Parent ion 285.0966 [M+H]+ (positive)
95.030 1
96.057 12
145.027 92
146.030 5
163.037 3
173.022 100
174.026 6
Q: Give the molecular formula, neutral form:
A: C12H11F3N4O
Q: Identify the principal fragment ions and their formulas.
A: 173.022 C8H4F3O+, 145.027 C7H4F3+
Q: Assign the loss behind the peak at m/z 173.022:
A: C4H8N4
Q: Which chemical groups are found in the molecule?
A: amide, benzene ring, trifluoromethyl
Q: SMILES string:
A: Cc1nc(CNC(=O)c2ccc(C(F)(F)F)cc2)n[nH]1
Q: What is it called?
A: N-[(5-methyl-1H-1,2,4-triazol-3-yl)methyl]-4-(trifluoromethyl)benzamide
Q: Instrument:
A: Bruker timsTOF Pro 2
Q: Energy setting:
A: 40 eV
Q: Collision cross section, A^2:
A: 166.6
